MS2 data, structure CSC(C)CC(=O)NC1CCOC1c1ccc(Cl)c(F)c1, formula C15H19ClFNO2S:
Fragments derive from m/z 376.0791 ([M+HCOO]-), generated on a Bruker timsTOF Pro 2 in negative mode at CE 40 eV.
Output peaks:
**Large [over 30%]** 128.989 [C6H3ClF-]; 282.071 [C14H14ClFNO2-]
**Medium [5 to 30%]** 122.062 [C7H8NO-]; 283.082
Ion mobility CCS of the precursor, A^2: 183.9
